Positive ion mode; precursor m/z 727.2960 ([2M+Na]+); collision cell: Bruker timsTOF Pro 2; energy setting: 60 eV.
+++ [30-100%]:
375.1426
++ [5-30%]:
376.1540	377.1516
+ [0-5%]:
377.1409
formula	C19H20N4O3
fragments	375.1426 C19H20N4NaO3+
